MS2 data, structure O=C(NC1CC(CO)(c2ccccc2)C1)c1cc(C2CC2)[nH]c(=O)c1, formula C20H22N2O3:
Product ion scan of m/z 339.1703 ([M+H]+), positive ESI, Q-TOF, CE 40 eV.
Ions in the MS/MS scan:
[91.055,231] = C7H7+,[128.063,262] = C10H8+,[134.060,187] = C8H8NO+,[143.086,254] = C11H11+,[150.092,353],[177.103,999] = C10H13N2O+,[179.082,279] = C9H11N2O2+,[205.098,457] = C11H13N2O2+
